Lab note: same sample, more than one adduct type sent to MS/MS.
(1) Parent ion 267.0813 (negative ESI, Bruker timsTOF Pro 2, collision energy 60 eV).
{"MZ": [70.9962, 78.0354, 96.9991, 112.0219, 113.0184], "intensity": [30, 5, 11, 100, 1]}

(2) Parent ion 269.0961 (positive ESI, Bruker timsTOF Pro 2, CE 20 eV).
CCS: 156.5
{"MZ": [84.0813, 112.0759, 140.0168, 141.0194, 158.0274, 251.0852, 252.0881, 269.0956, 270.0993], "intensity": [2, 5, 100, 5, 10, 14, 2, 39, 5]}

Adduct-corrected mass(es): 268.0886 from 267.0813 as [M-H]-, 268.0888 from 269.0961 as [M+H]+.
formula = C12H16N2O3S
fragments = from the [M-H]- precursor, 112.0219 C5H6NS-; 96.9991 C4H3NS-; 78.0354 C5H4N-
smiles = Cc1nc(C(=O)N2CCCC(C(=O)O)C2)c(C)s1
name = 1-(2,5-dimethyl-1,3-thiazole-4-carbonyl)piperidine-3-carboxylic acid
